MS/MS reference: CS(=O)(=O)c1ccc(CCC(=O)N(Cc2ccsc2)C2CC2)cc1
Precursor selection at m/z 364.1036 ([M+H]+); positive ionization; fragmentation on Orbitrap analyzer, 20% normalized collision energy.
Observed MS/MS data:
(70.0650 51) [C4H8N+]
(97.0106 100) [C5H5S+]
(154.0686 36) [C8H12NS+]
(280.1009 5) [C14H18NO3S+]
(364.1038 4) [C18H22NO3S2+]
